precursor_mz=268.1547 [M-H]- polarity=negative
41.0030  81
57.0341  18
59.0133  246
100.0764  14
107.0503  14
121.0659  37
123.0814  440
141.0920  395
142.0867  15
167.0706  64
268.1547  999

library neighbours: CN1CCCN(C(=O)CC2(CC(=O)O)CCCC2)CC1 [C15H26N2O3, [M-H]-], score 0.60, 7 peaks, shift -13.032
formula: C14H23NO4
smiles: C1COCC(C)N1C(=O)CC1(CC(=O)O)CCCC1
instrument: Orbitrap ID-X, MSn scans merged into one pseudo-MS2
collision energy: merged NCE 20/40/45/60
